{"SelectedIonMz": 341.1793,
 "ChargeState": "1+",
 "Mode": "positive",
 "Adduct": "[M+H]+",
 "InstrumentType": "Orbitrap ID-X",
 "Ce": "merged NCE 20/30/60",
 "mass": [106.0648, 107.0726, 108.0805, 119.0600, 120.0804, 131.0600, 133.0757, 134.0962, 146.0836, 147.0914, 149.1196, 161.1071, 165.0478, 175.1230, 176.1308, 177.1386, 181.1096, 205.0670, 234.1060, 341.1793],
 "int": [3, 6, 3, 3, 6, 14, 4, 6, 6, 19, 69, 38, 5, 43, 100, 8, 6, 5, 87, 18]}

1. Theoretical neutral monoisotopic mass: 340.1722
2. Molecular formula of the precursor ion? C19H25N4S+
3. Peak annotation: 234.1060 C12H16N3S+; 176.1308 C11H16N2+; 149.1196 C10H15N+
4. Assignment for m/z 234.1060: C12H16N3S+
5. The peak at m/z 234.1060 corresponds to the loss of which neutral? C7H9N
6. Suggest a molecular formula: C19H24N4S
7. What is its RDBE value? 10
8. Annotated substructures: aniline nitrogen, benzene ring
9. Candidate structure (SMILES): CCN(CC)c1ccc(C=NNC(=S)Nc2cccc(C)c2)cc1
